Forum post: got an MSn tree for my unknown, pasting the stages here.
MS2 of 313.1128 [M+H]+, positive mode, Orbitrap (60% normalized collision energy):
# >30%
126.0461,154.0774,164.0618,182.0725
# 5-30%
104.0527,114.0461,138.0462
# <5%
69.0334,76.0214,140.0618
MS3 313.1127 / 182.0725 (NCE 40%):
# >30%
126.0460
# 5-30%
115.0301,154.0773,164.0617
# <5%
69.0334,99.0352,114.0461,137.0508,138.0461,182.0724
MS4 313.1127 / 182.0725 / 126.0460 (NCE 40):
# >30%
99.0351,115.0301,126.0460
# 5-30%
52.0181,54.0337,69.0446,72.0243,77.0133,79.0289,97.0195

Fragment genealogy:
C13H18FN4O2S+, minus C5H9NOS gives C8H9FN3O+, minus C3H4O gives C5H5FN3+
FORMULA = C13H17FN4O2S
SMILES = O=C(C1CN(c2ncc(F)cn2)CCO1)N1CCSCC1
